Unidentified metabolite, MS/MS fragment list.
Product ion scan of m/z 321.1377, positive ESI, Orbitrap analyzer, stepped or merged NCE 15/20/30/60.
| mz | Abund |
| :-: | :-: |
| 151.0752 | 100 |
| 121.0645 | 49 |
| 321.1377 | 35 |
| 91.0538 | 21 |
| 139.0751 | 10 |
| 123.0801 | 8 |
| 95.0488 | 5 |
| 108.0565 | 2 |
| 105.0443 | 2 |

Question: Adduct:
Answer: [M+H]+
Question: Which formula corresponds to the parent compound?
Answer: C15H20N4O2S
Question: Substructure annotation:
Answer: methoxy; tertiary amine; aniline nitrogen; benzene ring; piperazine
Question: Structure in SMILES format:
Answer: n1ncsc1N1CCN(Cc2cc(OC)ccc2OC)CC1
